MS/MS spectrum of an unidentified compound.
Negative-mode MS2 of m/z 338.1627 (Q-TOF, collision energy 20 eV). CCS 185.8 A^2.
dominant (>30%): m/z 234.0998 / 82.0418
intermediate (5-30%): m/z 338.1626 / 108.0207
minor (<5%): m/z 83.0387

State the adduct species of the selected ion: [M-H]-
State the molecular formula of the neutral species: C18H21N5O2
2D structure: Cc1noc(C)c1CNC(=O)Nc1ccnn1CCc1ccccc1
